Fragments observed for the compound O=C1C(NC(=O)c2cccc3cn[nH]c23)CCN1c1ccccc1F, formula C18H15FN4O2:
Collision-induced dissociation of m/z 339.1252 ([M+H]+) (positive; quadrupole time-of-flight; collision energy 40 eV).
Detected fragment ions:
90.0347 : 5.1 | 117.0454 : 15.5 | 144.0559 : 3.1 [C8H6N3+] | 145.0407 : 100.0 | 150.0721 : 2.5 [C9H9FN+] | 178.0670 : 8.4 [C10H9FNO+]
